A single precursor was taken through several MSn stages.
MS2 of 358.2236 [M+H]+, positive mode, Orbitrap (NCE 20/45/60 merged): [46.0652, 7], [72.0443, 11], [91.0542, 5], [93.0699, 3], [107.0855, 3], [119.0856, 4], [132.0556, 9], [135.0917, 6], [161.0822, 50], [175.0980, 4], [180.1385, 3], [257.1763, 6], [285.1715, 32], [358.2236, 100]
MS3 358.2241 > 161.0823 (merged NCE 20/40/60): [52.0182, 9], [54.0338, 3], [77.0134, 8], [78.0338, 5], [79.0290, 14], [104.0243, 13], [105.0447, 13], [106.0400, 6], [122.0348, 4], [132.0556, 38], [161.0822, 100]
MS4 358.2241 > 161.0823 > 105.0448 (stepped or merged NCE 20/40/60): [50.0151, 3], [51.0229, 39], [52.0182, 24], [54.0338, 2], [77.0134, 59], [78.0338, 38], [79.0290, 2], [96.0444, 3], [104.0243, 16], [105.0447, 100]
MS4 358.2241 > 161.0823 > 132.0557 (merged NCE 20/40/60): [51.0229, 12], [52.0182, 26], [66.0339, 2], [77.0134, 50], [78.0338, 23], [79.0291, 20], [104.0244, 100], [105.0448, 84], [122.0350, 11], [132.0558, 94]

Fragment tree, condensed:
C19H28N5O2+ -(C11H19NO2)-> C8H9N4+ -(C2H4N2)-> C6H5N2+
C19H28N5O2+ -(C11H19NO2)-> C8H9N4+ -(CH3N)-> C7H6N3+
What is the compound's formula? C19H27N5O2. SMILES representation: CCc1nc(C#N)cc(N2CCC(C3CCC(C(=O)N(C)C)O3)CC2)n1.
